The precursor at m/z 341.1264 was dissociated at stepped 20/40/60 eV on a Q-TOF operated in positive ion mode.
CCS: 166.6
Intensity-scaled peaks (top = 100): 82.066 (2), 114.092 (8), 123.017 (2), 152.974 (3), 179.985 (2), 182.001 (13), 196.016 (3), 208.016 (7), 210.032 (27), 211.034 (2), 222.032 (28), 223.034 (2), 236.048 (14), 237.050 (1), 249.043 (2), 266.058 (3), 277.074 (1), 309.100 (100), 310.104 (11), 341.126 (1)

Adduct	[M+H]+
Formula	C12H19F3N4O2S
Smiles	c1(C(F)(F)F)nnc(N2CCCN(CC(OC)OC)CC2)s1
